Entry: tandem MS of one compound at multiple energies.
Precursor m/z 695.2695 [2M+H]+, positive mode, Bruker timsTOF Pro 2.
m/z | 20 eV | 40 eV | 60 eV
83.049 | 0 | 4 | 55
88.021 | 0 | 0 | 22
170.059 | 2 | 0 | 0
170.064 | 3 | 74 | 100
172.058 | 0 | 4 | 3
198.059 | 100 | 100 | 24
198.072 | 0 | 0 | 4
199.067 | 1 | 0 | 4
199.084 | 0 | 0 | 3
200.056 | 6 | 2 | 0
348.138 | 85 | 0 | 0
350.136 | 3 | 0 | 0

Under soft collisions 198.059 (C9H12NO2S+) leads; under hard collisions 170.064 (C8H12NOS+) leads.
{"formula": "C17H21N3O3S", "smiles": "NC(=O)Cc1ccc(NC(=O)C2CSCN2C(=O)C2CCC2)cc1", "name": "N-[4-(carbamoylmethyl)phenyl]-3-cyclobutanecarbonyl-1,3-thiazolidine-4-carboxamide"}
